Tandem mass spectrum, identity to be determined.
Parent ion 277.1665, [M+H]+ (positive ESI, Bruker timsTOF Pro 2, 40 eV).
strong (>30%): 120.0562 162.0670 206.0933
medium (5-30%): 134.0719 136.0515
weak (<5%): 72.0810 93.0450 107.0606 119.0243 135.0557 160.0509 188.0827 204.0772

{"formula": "C14H20N4O2", "name": "3-methyl-N-[2-(morpholin-4-yl)pyridin-3-yl]azetidine-1-carboxamide", "smiles": "CC1CN(C(=O)Nc2cccnc2N2CCOCC2)C1"}
